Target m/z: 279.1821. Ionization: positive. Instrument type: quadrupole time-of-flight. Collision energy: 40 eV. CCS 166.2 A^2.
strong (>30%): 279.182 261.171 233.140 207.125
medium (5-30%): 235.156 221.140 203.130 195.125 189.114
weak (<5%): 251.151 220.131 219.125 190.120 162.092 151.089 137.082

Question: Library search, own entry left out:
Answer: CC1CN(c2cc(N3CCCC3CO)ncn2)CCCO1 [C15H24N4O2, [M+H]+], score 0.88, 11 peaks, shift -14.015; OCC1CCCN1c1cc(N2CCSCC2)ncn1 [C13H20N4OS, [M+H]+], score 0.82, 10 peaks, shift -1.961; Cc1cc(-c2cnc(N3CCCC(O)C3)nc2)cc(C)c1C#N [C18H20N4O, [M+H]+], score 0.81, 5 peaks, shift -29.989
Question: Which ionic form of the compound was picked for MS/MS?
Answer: [M+H]+
Question: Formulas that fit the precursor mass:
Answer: C14H22N4O2 (+2.0 ppm), C11H23FN4O3 (-2.1 ppm), C13H26O6 (+6.8 ppm); 7 CHNOPSFCl formulas within 10 ppm
Question: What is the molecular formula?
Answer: C14H22N4O2
Question: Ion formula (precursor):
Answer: C14H23N4O2+
Question: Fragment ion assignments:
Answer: 261.171 C14H21N4O+; 235.156 C12H19N4O+; 233.140 C12H17N4O+; 221.140 C11H17N4O+; 207.125 C10H15N4O+; 203.130 C11H15N4+; 195.125 C9H15N4O+; 189.114 C10H13N4+
Question: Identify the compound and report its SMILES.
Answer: OCC1CCCN1c1cc(N2CCCOCC2)ncn1
Question: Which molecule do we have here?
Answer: {1-[6-(1,4-oxazepan-4-yl)pyrimidin-4-yl]pyrrolidin-2-yl}methanol
